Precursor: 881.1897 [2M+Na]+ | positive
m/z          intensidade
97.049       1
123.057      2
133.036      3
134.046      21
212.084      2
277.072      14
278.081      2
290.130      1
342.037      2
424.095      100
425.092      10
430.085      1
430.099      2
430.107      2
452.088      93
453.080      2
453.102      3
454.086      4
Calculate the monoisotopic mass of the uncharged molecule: 429.0995. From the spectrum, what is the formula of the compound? C20H19N3O6S. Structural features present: amide; sulfonamide; benzene ring. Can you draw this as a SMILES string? Cc1noc(NS(=O)(=O)c2ccc(NC(=O)C3COc4ccccc4O3)cc2)c1C. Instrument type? Bruker timsTOF Pro 2. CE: 60 eV. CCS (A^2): 280.6.
